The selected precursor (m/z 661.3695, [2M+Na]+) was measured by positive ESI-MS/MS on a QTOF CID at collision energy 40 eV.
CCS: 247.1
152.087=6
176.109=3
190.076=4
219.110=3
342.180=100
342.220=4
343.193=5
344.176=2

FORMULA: C17H25N3O3
SMILES: O=C(NCc1ccccc1N1CCOCC1)N1CCCC(O)C1
